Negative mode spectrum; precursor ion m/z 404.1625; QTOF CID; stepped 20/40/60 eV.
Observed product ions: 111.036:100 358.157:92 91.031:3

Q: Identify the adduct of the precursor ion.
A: [M+HCOO]-
Q: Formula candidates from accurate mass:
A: C19H22FN3O3 (-0.6 ppm), C13H30ClN3O4S (-0.7 ppm), C13H28Cl2FN5O (-3.3 ppm), C16H23F2N3O4 (-3.8 ppm), C9H23F2N9O2S (-5.7 ppm); 65 CHNOPSFCl formulas within 10 ppm
Q: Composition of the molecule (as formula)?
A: C19H22FN3O3
Q: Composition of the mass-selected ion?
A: C20H23FN3O5-
Q: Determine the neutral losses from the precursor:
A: CH2O2 (formic acid from the adduct) to 358.157
Q: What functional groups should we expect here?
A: methoxy, urea, benzene ring, pyridine, aryl fluoride
Q: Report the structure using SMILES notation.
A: COc1cccc(CNC(=O)Nc2ccncc2F)c1OC1CCCC1
Q: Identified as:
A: 3-{[2-(cyclopentyloxy)-3-methoxyphenyl]methyl}-1-(3-fluoropyridin-4-yl)urea
